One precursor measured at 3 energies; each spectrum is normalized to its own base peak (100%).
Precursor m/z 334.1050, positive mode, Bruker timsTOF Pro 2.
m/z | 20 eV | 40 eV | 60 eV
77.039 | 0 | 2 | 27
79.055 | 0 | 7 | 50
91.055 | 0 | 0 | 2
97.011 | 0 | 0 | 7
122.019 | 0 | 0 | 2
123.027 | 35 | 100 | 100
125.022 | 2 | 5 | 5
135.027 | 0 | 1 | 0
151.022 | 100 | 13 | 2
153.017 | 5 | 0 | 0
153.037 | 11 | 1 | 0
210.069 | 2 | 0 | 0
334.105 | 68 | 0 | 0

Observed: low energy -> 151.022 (C8H7OS+) base peak; high energy -> 123.027 (C7H7S+) base peak.
{"adduct": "[M+H]+", "fragments": "153.037 C8H9OS+; 151.022 C8H7OS+; 123.027 C7H7S+", "formula": "C16H19N3OS2", "smiles": "Cc1csc(N2CCN(C(=O)c3sccc3C3CC3)CC2)n1"}
